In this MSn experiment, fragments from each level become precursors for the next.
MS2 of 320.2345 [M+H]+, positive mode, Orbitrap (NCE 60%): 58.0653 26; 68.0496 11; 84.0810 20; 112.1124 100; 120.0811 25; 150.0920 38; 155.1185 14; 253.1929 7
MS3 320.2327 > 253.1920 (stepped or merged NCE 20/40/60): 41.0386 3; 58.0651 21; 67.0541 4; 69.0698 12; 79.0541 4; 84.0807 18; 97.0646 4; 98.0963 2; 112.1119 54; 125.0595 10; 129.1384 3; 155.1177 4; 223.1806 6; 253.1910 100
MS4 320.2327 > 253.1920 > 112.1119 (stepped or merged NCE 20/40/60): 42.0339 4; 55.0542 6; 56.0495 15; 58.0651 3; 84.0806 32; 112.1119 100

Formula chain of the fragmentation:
C18H30N3O2+ -(C4H5N)-> C14H25N2O2+ -(C7H11NO2)-> C7H14N+
What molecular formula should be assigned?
C18H29N3O2
2D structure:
CCN1CCCC1CNC(=O)CC1(n2cccc2)CCOCC1
